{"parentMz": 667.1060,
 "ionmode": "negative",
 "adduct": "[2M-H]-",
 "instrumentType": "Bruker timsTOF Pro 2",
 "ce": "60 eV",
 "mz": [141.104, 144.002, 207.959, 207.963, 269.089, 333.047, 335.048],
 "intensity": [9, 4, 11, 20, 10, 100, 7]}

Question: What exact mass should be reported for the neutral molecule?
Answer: 334.0554
Question: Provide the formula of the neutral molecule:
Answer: C13H16ClFN2O3S
Question: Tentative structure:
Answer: CN1CCC(CNS(=O)(=O)c2cc(F)cc(Cl)c2)CC1=O
